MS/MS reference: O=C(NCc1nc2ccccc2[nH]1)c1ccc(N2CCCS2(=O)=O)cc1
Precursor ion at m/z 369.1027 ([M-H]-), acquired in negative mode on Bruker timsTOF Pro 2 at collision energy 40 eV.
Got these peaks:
strong (>30%): 147.057 [C8H7N2O-] 277.111
medium (5-30%): 117.047 [C7H5N2-]
weak (<5%): 239.048
CCS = 198.4
